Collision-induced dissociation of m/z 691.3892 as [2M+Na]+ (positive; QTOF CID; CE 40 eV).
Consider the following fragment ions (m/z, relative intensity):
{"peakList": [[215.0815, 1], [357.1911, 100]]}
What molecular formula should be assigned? C17H26N4O3. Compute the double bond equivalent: 7. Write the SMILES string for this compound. Cc1nc(C(C)(C)C)[nH]c(=O)c1C(=O)N1CC2OCCN(C)C2C1.
